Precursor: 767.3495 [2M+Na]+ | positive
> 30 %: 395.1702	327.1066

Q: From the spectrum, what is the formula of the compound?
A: C19H24N4O4
Q: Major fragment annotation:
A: 327.1066 C14H16N4NaO4+
Q: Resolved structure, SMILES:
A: COC1CC(c2nnc(C)o2)N(C(=O)c2ccc(OC3CCCC3)nc2)C1
Q: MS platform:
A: Bruker timsTOF Pro 2
Q: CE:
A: 60 eV
Q: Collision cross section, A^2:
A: 286.1
